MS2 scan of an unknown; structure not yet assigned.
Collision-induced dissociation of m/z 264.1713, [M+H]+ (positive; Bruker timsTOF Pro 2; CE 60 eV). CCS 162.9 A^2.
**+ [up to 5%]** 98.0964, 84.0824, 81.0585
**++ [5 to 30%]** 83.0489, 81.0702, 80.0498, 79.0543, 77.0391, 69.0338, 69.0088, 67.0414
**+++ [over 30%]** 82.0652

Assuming [M+H]+, what neutral mass results? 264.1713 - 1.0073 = 263.1640 Da.
My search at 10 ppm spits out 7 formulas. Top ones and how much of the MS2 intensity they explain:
C7H21N9S -0.1 ppm, 91%
C14H21N3O2 +2.5 ppm, 100%
C12H26NO3P -3.8 ppm, 83%
C9H22ClN7 +5.7 ppm, 76%
C7H18FN9O +8.3 ppm, 97%
Best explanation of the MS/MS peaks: C14H21N3O2 (+2.5 ppm, RDBE 6).
Key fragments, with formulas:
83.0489 C5H7O+, loss of C9H15N3O
82.0652 C5H8N+, loss of C9H14N2O2
81.0702 C6H9+, loss of C8H13N3O2
80.0498 C5H6N+, loss of C9H16N2O2
79.0543 C6H7+, loss of C8H15N3O2
77.0391 C6H5+, loss of C8H17N3O2
69.0338 C4H5O+, loss of C10H17N3O
69.0088 C2HN2O+, loss of C12H21NO
67.0414 C4H5N+, loss of C10H17N2O2
Our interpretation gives 1-cyclopropanecarbonyl-4-[(3-ethyl-1,2,4-oxadiazol-5-yl)methyl]piperidine (C14H21N3O2): N1(C(=O)C2CC2)CCC(Cc2nc(CC)no2)CC1
